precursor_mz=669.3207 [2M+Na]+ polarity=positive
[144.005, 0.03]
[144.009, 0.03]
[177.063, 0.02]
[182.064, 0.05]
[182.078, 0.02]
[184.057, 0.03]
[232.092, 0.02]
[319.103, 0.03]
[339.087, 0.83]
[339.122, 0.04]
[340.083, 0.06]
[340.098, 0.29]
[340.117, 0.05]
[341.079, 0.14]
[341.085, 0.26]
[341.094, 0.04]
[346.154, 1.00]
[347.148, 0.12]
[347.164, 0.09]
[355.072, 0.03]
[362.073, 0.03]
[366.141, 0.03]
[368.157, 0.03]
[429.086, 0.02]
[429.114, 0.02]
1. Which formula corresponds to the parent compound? C16H22FN3O3
2. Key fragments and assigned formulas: 346.154 C16H22FN3NaO3+
3. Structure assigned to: 3-[1-(5-fluoro-2-methoxyphenyl)ethyl]-1-(4-methyl-2-oxopiperidin-3-yl)urea
4. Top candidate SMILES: N1CCC(C)C(NC(=O)NC(C)c2cc(F)ccc2OC)C1=O
5. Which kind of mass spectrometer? Bruker timsTOF Pro 2
6. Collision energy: 40 eV
7. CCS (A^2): 251.0
